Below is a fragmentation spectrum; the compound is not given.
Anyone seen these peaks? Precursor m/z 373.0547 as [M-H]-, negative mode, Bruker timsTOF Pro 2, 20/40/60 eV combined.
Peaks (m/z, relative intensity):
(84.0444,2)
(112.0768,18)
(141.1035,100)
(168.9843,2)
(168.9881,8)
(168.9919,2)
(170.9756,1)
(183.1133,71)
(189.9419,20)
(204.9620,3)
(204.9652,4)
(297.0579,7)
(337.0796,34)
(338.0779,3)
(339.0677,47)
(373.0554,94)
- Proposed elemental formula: C16H20Cl2N2O2S
- Structure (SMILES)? O=C(CSCc1ccc(Cl)cc1Cl)NC1CCN(C(C)=O)CC1
- Library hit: N-(1-acetylpiperidin-4-yl)-2-{[(2,4-dichlorophenyl)methyl]sulfanyl}acetamide
